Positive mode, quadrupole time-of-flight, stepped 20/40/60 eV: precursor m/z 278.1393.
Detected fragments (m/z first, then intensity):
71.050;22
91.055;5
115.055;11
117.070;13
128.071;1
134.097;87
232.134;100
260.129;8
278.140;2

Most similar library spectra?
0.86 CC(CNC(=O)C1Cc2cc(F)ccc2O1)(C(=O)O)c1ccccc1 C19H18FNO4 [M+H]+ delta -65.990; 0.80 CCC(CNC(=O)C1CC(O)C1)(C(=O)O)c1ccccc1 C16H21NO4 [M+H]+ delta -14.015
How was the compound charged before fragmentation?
[M+H]+
Possible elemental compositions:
C8H19N7O2S (-0.3 ppm), C15H19NO4 (+2.2 ppm), C13H24FNS2 (-5.0 ppm), C15H20ClN3 (-9.2 ppm), C12H23NO4S (-9.9 ppm); 16 CHNOPSFCl formulas within 10 ppm
What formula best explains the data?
C15H19NO4
Parent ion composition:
C15H20NO4+
Structure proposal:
CC(CNC(=O)C1CCCO1)(C(=O)O)c1ccccc1
